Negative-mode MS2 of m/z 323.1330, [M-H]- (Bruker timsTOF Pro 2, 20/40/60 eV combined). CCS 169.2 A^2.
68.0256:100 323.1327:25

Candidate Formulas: C15H18F2N4O2 (+1.5 ppm), C10H19ClF2N8 (+4.2 ppm), C12H25ClN4O2S (+4.9 ppm); 44 CHNOPSFCl formulas within 10 ppm
Formula: C15H18F2N4O2
Fragments: 68.0256 C2H2N3-
Smiles: CC(Cn1cncn1)NC(=O)CCc1ccc(OC(F)F)cc1
Name: 3-[4-(difluoromethoxy)phenyl]-N-[1-(1H-1,2,4-triazol-1-yl)propan-2-yl]propanamide
